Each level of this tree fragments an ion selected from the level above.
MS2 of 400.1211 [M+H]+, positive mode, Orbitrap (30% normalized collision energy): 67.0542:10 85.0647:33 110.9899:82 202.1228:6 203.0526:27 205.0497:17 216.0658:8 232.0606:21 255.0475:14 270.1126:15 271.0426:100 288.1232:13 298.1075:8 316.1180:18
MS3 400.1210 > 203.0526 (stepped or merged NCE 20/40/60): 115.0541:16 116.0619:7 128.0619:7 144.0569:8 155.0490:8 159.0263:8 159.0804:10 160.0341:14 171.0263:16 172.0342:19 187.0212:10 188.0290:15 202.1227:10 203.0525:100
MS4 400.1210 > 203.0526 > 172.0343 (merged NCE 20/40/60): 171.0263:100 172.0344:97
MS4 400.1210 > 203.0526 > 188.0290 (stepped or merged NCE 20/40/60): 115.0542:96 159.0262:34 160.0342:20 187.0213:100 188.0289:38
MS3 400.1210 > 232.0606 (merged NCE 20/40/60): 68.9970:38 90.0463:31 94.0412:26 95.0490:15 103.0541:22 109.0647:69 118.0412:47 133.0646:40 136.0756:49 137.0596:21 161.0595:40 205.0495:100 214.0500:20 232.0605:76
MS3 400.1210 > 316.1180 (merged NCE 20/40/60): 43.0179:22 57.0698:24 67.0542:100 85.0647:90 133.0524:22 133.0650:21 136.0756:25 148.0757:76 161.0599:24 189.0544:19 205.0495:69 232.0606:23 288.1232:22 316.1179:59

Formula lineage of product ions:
C21H22NO5S+ -(C9H12OS)-> C12H10NO4+
C21H22NO5S+ -(C4H4S)-> C17H18NO5+
1. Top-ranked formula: C21H21NO5S
2. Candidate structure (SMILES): c1ccc(OC)cc1C1C(C(=O)c2cccs2)=C(O)C(=O)N1CC1CCCO1
3. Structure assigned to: 4-hydroxy-2-(3-methoxyphenyl)-1-(oxolan-2-ylmethyl)-3-(thiophene-2-carbonyl)-2H-pyrrol-5-one
